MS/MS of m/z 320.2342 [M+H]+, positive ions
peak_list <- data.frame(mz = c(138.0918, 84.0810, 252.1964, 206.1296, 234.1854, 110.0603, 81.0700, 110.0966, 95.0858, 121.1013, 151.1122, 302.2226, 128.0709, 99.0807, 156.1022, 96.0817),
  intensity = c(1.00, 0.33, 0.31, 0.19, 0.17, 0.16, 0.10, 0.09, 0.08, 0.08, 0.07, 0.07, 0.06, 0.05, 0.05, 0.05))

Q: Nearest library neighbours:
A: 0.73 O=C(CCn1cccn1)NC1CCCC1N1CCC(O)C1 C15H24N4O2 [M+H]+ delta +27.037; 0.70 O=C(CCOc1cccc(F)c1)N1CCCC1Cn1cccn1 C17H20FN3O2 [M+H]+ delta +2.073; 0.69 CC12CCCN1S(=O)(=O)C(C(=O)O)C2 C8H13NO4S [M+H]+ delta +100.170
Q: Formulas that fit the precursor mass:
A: C16H34NO3P (-2.2 ppm), C17H34ClNO2 (-2.8 ppm), C18H29N3O2 (+3.0 ppm), C13H27F2N7 (-8.4 ppm); 10 CHNOPSFCl formulas within 10 ppm
Q: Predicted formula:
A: C18H29N3O2
Q: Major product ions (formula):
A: 252.1964 C15H26NO2+; 234.1854 C15H24NO+; 206.1296 C11H16N3O+; 138.0918 C8H12NO+; 110.0966 C7H12N+; 110.0603 C6H8NO+; 84.0810 C5H10N+; 81.0700 C6H9+
Q: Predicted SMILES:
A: O=C(CCn1ccnc1)N1CCCCC1CC1(O)CCCCC1
Q: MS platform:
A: Bruker timsTOF Pro 2
Q: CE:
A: 40 eV
Q: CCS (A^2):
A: 180.9
